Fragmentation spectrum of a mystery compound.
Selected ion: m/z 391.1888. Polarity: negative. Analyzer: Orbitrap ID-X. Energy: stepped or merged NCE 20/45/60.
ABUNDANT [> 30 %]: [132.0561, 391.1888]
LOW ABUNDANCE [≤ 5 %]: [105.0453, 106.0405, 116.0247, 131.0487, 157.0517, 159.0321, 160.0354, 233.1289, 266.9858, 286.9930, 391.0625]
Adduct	[M-H]-
Formula	C21H24N6O2
Smiles	CCN1CCN(C(=O)c2ccc(NC(=O)c3nc(C)nc4[nH]ccc34)cc2)CC1
